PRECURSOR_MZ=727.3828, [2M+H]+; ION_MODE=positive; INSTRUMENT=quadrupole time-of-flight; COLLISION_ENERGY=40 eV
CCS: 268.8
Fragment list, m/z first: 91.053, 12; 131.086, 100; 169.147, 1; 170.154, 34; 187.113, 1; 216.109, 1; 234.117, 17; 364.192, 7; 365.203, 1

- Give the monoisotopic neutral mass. 363.1868
- State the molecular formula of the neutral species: C20H29NO3S
- Which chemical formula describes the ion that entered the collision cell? C40H59N2O6S2+
- Which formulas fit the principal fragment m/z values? 234.117 C10H20NO3S+, 170.154 C10H20NO+, 131.086 C10H11+
- What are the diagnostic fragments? 91.053 = benzyl/tropylium
- Assigned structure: C1CCC(C)C(NC(=O)C(C)S(=O)(=O)Cc2ccccc2C2CC2)C1
